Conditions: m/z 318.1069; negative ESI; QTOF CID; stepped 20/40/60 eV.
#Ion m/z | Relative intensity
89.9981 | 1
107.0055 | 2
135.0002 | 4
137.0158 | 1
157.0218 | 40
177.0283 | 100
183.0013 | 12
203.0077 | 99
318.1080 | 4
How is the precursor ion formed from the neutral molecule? [M-H]-
Assigned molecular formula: C13H16F3N3O3
Assigned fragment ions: 203.0077 C7H2F3N2O2-; 177.0283 C6H4F3N2O-; 157.0218 C6H3F2N2O-
Which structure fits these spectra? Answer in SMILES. O=C(NCC1CCCOC1)Nc1cc(C(F)(F)F)c[nH]c1=O
